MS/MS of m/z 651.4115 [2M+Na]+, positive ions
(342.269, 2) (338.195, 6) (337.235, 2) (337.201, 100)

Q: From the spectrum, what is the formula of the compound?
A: C18H26N4O
Q: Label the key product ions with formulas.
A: 337.201 C18H26N4NaO+
Q: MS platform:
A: Bruker timsTOF Pro 2
Q: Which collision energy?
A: 20 eV
Q: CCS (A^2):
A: 259.1
